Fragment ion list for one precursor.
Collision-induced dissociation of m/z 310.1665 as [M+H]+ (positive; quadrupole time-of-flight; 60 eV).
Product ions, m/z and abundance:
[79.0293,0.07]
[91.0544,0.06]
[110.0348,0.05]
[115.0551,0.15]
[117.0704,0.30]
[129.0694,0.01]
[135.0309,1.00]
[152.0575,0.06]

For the [M+H]+ case the neutral comes to 310.1665 - 1.0073 = 309.1592 Da.
Only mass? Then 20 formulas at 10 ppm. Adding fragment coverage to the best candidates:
C17H19N5O +0.9 ppm, 96%
C14H20FN5O2 -2.8 ppm, 96%
C15H24N3O2P -4.5 ppm, 34%
Fragment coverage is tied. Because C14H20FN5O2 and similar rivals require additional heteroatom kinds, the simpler C17H19N5O is chosen (+0.9 ppm; RDBE 11).
Top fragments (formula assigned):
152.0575 C5H6N5O+, loss of C12H14
135.0309 C5H3N4O+, loss of C12H17N
117.0704 C9H9+, loss of C8H11N5O
115.0551 C9H7+, loss of C8H13N5O
91.0544 C7H7+, loss of C10H13N5O; benzyl/tropylium
The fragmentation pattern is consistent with CC(C)c1ccc2c(c1)C(Nc1nc(=O)c3cn[nH]c3[nH]1)CC2, formula C17H19N5O.
